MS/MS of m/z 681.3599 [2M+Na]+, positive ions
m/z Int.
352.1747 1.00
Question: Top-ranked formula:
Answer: C17H23N5O2
Question: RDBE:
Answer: 9
Question: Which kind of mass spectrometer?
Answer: Bruker timsTOF Pro 2
Question: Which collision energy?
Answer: stepped 20/40/60 eV
Question: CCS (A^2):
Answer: 253.4
